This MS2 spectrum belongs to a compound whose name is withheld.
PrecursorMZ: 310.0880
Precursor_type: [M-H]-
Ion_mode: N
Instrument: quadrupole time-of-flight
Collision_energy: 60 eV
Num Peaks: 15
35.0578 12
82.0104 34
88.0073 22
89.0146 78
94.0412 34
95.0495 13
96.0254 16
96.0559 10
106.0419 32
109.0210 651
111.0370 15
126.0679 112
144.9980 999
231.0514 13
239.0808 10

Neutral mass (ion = [M-H]-): 310.0880 + 1.0073 = 311.0953 Da.
Mass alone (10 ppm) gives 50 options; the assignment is C13H15ClFN5O, error +1.2 ppm, RDBE 8.
Subformula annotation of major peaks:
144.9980 C5H3ClFN2-, loss of C8H11N3O
126.0679 C5H8N3O-, loss of C8H6ClFN2
109.0210 C5H2FN2-, loss of C8H12ClN3O
94.0412 C4H4N3-, loss of C9H10ClFN2O
89.0146 C5HN2-, loss of C8H13ClFN3O
What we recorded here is 3-chloro-5-fluoro-N-[2-(methoxymethyl)-5H,6H,7H,8H-[1,2,4]triazolo[1,5-a]pyridin-6-yl]pyridin-4-amine, with formula C13H15ClFN5O and SMILES COCc1nc2n(n1)CC(Nc1c(F)cncc1Cl)CC2.
